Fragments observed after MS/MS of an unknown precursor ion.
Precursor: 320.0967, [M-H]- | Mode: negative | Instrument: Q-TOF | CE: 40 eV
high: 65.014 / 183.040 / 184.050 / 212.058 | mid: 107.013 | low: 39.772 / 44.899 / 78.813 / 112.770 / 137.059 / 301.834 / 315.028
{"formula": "C14H13F2N5O2", "smiles": "CC(O)(Cn1cnc2c(nnn2-c2ccccc2)c1=O)C(F)F"}
